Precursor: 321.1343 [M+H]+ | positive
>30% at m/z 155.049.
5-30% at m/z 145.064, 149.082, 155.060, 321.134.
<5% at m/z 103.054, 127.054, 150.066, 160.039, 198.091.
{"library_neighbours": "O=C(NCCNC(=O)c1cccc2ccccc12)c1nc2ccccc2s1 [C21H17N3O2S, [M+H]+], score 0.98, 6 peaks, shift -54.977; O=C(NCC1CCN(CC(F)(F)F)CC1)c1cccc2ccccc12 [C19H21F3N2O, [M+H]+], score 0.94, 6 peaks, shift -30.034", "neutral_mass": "320.1273", "formula": "C18H16N4O2", "fragments": "155.049 C11H7O+; 150.066 C7H8N3O+; 149.082 C7H9N4+", "smiles": "n1ccncc1C(=O)NCCNC(=O)c1ccc2ccccc2c1", "name": "N-[2-(2-naphthoylamino)ethyl]-2-pyrazinecarboxamide", "instrument": "Orbitrap ID-X", "collision_energy": "merged NCE 20/30/60"}
